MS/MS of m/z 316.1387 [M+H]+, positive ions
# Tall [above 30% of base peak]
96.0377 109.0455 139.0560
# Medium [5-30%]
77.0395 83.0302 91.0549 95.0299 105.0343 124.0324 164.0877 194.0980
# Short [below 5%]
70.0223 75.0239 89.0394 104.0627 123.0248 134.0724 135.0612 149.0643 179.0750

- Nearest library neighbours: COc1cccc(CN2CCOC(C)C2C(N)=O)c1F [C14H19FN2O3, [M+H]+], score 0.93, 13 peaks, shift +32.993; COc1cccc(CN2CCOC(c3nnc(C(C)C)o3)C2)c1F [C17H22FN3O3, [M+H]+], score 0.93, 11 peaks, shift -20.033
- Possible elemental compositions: C15H22FNO3S (+3.1 ppm), C10H17N7O5 (+7.3 ppm), C10H20F3N5OS (-8.4 ppm), C9H23Cl2N7O (-8.5 ppm), C10H25N3O4S2 (+8.8 ppm); 35 CHNOPSFCl formulas within 10 ppm
- What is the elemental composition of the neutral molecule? C15H22FNO3S
- Characteristic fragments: 109.0455 = fluorobenzyl
- Which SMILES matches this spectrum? COc1cccc(CN2CCC(C)(C)S(=O)(=O)CC2)c1F
- MS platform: Bruker timsTOF Pro 2
- CE: 60 eV
- CCS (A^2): 169.1
